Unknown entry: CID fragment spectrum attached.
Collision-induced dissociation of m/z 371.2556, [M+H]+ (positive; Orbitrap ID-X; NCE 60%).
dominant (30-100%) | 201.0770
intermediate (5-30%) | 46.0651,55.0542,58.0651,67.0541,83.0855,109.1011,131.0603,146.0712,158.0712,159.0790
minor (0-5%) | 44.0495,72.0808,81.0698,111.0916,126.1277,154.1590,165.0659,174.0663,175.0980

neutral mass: 370.2481
precursor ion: C20H31N6O+
fragments: 201.0770 C10H9N4O+; 159.0790 C9H9N3+; 158.0712 C9H8N3+; 109.1011 C8H13+; 67.0541 C5H7+; 58.0651 C3H8N+; 55.0542 C4H7+; 46.0651 C2H8N+
formula: C20H30N6O
rdbe: 9
groups: tertiary amine, urea, pyridine, imidazole
smiles: CN(C)C(CNC(=O)NCc1ccc(-n2ccnc2)nc1)C1CCCCC1
